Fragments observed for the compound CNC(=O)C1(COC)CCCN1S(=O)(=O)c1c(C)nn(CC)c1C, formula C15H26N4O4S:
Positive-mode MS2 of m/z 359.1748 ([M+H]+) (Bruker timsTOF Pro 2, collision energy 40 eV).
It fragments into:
70.0653:4 82.0651:15 85.0648:3 114.0918:100 123.0921:4 125.1073:2 139.0871:3 187.0542:33
